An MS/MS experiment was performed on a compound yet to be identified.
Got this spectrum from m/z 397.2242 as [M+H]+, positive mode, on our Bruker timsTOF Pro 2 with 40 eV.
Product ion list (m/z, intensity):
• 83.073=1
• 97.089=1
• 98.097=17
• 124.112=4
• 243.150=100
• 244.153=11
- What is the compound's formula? C22H28N4O3
- Identify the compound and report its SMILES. N#Cc1cccc(OCCCN2CCCCC2c2nnc(C3CCOCC3)o2)c1
